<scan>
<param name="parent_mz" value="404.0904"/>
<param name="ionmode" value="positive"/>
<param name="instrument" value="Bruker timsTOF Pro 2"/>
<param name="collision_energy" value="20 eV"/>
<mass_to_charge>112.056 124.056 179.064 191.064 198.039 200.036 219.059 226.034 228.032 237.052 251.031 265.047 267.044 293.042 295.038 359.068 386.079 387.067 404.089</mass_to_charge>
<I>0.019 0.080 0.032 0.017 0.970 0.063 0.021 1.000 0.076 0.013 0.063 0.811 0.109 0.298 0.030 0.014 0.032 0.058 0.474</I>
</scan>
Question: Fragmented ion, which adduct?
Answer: [M+H]+
Question: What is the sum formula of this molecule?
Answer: C19H18FN3O2S2
Question: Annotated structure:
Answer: O=C(CSCc1nc2sc3c(c2c(=O)[nH]1)CCCC3)Nc1ccc(F)cc1
